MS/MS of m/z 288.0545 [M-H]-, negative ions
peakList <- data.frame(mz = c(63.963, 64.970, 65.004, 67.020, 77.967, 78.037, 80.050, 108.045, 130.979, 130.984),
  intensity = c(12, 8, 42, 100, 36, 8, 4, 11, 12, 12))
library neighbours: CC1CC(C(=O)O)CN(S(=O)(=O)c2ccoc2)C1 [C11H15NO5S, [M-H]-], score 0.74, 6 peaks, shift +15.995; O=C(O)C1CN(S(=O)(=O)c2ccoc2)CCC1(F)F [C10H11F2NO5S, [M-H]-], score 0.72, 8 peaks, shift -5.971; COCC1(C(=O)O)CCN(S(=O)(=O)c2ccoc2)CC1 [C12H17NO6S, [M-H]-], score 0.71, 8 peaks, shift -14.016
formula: C11H15NO6S
groups: carboxylic acid; methoxy; sulfonamide; pyrrolidine; furan
smiles: COCC1(C(=O)O)CCCN1S(=O)(=O)c1ccco1
instrument: Bruker timsTOF Pro 2
collision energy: 60 eV
ccs: 158.2
